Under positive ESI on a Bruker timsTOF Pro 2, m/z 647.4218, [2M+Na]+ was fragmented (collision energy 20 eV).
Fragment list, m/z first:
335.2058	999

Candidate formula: C15H28N4O3. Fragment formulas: 335.2058 C15H28N4NaO3+.
